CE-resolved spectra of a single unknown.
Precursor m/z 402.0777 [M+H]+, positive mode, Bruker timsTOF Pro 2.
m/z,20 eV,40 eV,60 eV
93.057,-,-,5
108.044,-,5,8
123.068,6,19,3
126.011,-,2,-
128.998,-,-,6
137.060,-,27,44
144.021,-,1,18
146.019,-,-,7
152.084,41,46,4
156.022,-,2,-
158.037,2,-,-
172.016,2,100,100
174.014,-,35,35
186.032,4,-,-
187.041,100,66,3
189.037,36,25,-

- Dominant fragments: 172.016 C7H7ClNO2+; 144.021 C6H7ClNO+; 137.060 C8H9O2+; 123.068 C7H9NO+
- State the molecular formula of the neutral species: C17H20ClNO6S
- Translate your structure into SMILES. COc1cc(S(=O)(=O)Nc2cc(OC)c(Cl)cc2OC)c(OC)cc1C
